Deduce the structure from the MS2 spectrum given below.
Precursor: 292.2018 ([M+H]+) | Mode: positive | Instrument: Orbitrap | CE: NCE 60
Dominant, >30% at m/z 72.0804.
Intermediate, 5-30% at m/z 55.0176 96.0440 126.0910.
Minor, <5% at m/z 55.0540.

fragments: 126.0910 C7H12NO+, 96.0440 C5H6NO+, 72.0804 C4H10N+, 55.0540 C4H7+, 55.0176 C3H3O+
formula: C16H25N3O2
groups: amide; tertiary amine; pyridine; pyrrolidine
smiles: CC(C)(CNC(=O)CCn1ccccc1=O)N1CCCC1
